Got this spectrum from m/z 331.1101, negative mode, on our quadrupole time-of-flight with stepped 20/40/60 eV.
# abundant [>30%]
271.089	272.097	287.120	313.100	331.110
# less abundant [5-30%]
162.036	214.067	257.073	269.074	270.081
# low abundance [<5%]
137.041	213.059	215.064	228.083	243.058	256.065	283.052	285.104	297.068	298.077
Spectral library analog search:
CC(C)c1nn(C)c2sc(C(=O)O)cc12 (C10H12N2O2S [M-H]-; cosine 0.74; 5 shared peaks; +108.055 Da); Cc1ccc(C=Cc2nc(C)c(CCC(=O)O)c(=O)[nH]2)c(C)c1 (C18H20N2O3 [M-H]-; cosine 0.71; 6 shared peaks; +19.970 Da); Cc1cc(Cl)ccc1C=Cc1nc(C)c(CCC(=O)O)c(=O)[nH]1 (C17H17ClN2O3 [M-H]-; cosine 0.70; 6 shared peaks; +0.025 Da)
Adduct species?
[M-H]-
Formulas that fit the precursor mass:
C17H17FN2O4 (+0.4 ppm), C11H18FN6O3P (+3.5 ppm), C18H18F2N2S (+4.5 ppm); 77 CHNOPSFCl formulas within 10 ppm
Formula:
C17H17FN2O4
Interpreted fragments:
287.120 C16H16FN2O2-; 272.097 C15H13FN2O2-; 271.089 C15H12FN2O2-
What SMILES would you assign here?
COc1ccc(C=Cc2nc(C)c(CCC(=O)O)c(=O)[nH]2)cc1F
Compound:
3-{2-[2-(3-fluoro-4-methoxyphenyl)ethenyl]-4-methyl-6-oxo-1,6-dihydropyrimidin-5-yl}propanoic acid
